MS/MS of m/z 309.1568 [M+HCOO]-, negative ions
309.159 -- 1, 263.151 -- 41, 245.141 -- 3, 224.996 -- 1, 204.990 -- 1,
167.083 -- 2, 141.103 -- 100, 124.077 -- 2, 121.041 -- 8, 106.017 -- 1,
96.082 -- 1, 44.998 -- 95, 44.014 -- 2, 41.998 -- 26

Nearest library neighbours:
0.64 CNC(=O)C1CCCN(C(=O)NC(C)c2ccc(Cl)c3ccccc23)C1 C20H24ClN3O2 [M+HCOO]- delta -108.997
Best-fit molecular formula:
C13H20N4O2
Composition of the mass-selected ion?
C14H21N4O4-
Key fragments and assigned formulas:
263.151 C13H19N4O2-, 245.141 C13H17N4O-, 141.103 C7H13N2O-, 121.041 C6H5N2O-, 41.998 CNO-
Top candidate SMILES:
Cn1cc(CC(=O)NC2(C(N)=O)CCCCC2)cn1
Instrument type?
Orbitrap ID-X, MSn scans merged into one pseudo-MS2
Energy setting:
stepped or merged NCE 15/20/40/60
